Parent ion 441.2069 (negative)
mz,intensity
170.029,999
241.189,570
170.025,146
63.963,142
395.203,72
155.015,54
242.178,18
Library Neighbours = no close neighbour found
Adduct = [M+HCOO]-
Formula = C20H32N2O4S
Precursor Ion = C21H33N2O6S-
Fragments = 395.203 C20H31N2O4S-; 170.029 C7H8NO2S-; 63.963 O2S-
Smiles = CCOCC(NC(=O)C1CCN(S(=O)(=O)Cc2ccccc2)CC1)C(C)C
Instrument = Bruker timsTOF Pro 2
Collision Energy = 40 eV
Ccs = 205.9
